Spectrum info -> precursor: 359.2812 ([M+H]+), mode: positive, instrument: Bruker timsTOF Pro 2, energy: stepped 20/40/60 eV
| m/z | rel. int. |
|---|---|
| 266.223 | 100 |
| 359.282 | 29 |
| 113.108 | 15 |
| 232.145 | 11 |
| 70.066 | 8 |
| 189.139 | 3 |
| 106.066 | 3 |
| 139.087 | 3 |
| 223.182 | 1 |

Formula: C21H34N4O
Smiles: CC1CCCC(C)C1NC(=O)NC1CCN(CCc2ccncc2)CC1
Name: 3-(2,6-dimethylcyclohexyl)-1-{1-[2-(pyridin-4-yl)ethyl]piperidin-4-yl}urea
